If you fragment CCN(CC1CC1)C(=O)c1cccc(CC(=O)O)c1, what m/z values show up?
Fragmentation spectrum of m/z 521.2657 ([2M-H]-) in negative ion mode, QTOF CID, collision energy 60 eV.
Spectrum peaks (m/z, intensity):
<masses>91.0544 162.0919 188.1082 216.1395</masses>
<heights>2 8 5 100</heights>
<annotation>"C7H7-" "C10H12NO-" "C12H14NO-" "C14H18NO-"</annotation>
Collision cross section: 236.8
